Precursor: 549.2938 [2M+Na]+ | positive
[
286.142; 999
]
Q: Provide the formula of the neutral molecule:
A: C15H21NO3
Q: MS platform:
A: Bruker timsTOF Pro 2
Q: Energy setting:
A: 20/40/60 eV combined
Q: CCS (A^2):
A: 235.2
